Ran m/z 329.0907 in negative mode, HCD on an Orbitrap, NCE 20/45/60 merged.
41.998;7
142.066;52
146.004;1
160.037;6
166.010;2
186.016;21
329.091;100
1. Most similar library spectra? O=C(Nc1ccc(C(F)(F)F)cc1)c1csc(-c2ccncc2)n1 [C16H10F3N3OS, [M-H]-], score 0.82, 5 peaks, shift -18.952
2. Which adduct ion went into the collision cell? [M-H]-
3. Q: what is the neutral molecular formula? C18H13F3N2O
4. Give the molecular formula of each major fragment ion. 160.037 C7H5F3N-, 142.066 C10H8N-, 41.998 CNO-
5. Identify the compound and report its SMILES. Cc1nc2ccccc2cc1C(=O)Nc1ccc(C(F)(F)F)cc1
